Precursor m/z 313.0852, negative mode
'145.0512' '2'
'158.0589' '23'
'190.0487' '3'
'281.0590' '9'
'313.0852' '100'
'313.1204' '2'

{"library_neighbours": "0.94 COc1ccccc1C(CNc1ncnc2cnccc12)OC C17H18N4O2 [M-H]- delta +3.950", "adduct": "[M-H]-", "candidate_formulas": "C10H16F2N2O7 (-0.3 ppm), C14H19FN2OS2 (+0.6 ppm), C16H15ClN4O (-3.1 ppm), C9H14N8O3S (+4.8 ppm); 32 CHNOPSFCl formulas within 5 ppm", "formula": "C16H15ClN4O", "precursor_ion": "C16H14ClN4O-", "fragments": "281.0590 C15H10ClN4-, 158.0589 C8H6N4-", "rdbe": "11", "groups": "methoxy, benzene ring, pyridine, pyrimidine, aryl chloride", "smiles": "c1ccc2c(NCC(OC)c3ccccc3Cl)ncnc2n1", "instrument": "Orbitrap ID-X", "collision_energy": "20% (normalized)"}
